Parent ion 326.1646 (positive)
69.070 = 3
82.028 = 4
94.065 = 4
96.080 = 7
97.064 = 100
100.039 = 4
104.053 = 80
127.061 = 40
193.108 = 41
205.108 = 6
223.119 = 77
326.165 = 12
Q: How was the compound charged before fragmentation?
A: [M+H]+
Q: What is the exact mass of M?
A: 325.1572
Q: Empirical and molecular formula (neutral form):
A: C14H23N5O2S
Q: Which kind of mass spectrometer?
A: Orbitrap ID-X
Q: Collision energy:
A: NCE 30%
